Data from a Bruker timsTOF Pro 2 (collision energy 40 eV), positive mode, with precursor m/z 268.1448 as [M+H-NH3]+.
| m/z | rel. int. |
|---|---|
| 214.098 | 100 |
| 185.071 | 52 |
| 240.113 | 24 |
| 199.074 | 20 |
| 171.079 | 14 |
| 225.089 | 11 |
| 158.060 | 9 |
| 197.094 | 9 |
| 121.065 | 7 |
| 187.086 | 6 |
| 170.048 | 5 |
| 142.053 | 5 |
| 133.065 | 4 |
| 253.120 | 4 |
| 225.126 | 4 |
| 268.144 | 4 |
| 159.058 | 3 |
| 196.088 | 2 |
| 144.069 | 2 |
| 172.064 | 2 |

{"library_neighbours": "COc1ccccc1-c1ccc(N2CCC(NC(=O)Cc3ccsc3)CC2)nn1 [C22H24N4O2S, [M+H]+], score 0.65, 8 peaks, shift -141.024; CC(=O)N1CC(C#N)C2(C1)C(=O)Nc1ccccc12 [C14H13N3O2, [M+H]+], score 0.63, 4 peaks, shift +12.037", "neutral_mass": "284.1637", "formula": "C16H20N4O", "fragments": "240.113 C14H14N3O+; 214.098 C12H12N3O+; 185.071 C11H9N2O+", "neutral_losses": "C2H4 (ethylene) to 240.113", "smiles": "COc1ccc(-c2ccnc(N3CCC(N)CC3)n2)cc1"}
